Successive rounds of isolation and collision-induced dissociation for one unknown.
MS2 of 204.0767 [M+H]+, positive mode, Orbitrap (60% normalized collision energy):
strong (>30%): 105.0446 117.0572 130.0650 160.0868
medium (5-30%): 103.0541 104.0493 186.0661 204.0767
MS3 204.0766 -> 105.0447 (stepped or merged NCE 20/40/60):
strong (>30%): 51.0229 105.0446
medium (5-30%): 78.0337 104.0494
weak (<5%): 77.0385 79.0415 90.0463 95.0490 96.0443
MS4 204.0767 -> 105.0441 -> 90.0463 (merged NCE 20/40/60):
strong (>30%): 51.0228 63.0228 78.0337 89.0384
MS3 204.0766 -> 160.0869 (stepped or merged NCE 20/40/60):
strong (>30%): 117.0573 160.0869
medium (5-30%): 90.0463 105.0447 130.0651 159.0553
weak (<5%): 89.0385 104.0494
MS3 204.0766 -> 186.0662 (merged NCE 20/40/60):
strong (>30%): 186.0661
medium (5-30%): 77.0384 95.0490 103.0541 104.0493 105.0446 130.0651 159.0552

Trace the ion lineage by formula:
C10H10N3O2+ -(CO2)-> C9H10N3+
C10H10N3O2+ -(H2O)-> C10H8N3O+
- Give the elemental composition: C10H9N3O2
- Structure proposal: Cn1cc(C(=O)O)c(-c2ccncc2)n1
